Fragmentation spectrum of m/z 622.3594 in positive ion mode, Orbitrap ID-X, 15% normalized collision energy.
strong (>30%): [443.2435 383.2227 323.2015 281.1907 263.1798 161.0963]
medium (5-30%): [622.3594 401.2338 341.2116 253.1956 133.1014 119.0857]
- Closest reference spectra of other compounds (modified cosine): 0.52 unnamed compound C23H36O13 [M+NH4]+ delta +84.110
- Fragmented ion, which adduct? [M+NH4]+
- Determine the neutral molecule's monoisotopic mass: 604.3247
- Formula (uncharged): C33H48O10
- What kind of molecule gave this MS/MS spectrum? Diterpenoids
- SMILES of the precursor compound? C=C1C(OC(C)=O)CCC2(C)C(OC(C)=O)C(OC(C)=O)C3=C(C)CC(OC(=O)C(C)CC)C(C(OC(C)=O)C12)C3(C)C
